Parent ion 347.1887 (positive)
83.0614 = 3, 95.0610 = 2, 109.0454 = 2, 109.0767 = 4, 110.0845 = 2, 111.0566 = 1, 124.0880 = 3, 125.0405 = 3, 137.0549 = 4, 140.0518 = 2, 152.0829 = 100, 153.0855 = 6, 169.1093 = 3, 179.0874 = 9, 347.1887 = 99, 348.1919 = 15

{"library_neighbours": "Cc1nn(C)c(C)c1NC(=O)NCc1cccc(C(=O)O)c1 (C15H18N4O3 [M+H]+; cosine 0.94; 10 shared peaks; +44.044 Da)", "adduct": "[M+H]+", "formula": "C18H23FN4O2", "fragments": "179.0874 C11H12FO+", "smiles": "Cc1nn(C)c(C)c1NC(=O)NC1CC(C)(C)Oc2cc(F)ccc21", "instrument": "Bruker timsTOF Pro 2", "collision_energy": "20/40/60 eV combined", "ccs": "186.7"}
